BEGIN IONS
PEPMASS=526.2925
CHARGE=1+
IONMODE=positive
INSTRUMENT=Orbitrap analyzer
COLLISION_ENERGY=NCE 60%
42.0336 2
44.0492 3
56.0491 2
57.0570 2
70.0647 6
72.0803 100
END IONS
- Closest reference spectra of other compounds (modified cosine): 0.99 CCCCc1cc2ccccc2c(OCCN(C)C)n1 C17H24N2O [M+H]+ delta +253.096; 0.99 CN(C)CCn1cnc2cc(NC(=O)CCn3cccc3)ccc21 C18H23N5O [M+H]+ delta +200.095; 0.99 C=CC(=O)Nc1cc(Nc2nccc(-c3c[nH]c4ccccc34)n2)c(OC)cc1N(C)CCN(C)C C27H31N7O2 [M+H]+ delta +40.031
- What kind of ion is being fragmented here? [M+H]+
- Neutral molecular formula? C30H35N7O2
- Write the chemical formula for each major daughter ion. 72.0803 C4H10N+; 70.0647 C4H8N+; 44.0492 C2H6N+
- Record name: Almonertinib
- Predicted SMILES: c1c(-c2ccnc(Nc3cc(NC(=O)C=C)c(N(C)CCN(C)C)cc3OC)n2)c2ccccc2n1C1CC1
